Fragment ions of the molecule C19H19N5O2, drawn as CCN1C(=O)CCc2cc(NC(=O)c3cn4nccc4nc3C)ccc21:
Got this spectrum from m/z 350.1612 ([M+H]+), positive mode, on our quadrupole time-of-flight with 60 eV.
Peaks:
major:
94.040 105.045 132.056 160.051
moderate:
78.034 117.057 118.065 133.040 133.076 134.084 161.071 162.078 169.076 211.085
minor:
150.066 229.097
CCS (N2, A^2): 189.9
